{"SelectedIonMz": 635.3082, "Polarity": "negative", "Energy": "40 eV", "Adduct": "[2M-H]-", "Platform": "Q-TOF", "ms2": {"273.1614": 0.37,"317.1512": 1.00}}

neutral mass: 318.1580
precursor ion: C34H43N4O8-
fragments: 317.1512 C17H21N2O4-; 273.1614 C16H21N2O2-
formula: C17H22N2O4
rdbe: 8
groups: amide; phenol; carbamate; benzene ring; pyrrolidine
smiles: Oc1cc(CC(=O)N2CCC(CN3CCOC3=O)C2)ccc1C
